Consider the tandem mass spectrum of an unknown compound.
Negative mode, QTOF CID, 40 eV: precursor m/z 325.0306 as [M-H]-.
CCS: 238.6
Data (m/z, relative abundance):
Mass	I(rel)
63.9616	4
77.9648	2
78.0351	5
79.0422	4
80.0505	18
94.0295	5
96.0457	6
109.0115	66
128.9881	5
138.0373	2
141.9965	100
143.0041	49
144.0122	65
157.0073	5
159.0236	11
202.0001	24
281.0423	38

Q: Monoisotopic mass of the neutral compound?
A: 326.0395
Q: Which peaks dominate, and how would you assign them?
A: 281.0423 C12H13N2O2S2-, 202.0001 C7H8NO2S2-, 159.0236 C5H7N2O2S-, 144.0122 C5H6NO2S-, 143.0041 C5H5NO2S-, 141.9965 C5H4NO2S-, 109.0115 C6H5S-, 80.0505 C5H6N-
Q: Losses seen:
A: CO2 (carbon dioxide) to 281.0423
Q: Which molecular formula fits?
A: C13H14N2O4S2
Q: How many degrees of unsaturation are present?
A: 8
Q: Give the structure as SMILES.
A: Cn1cc(S(=O)(=O)N2CCc3sccc3C2)cc1C(=O)O
